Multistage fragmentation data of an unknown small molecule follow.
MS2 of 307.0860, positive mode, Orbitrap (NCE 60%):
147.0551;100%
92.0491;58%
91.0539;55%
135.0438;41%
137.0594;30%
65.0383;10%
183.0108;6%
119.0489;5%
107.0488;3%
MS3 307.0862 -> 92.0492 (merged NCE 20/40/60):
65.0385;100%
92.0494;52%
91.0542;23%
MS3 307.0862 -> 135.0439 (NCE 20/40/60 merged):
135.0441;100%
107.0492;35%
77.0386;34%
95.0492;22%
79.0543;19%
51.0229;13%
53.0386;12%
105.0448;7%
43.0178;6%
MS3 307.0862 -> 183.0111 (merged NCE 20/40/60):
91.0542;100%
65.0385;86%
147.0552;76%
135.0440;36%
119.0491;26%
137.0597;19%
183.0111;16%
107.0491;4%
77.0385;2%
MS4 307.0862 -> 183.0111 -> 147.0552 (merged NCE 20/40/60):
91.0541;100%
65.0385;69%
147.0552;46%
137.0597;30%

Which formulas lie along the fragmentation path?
C13H15N4O3S+ -(C5H8N4)-> C8H7O3S+
Adduct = [M+H]+
Formula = C13H14N4O3S
Smiles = O=S(=O)(c1ccc2c(c1)CCO2)N1CC(n2nccn2)C1
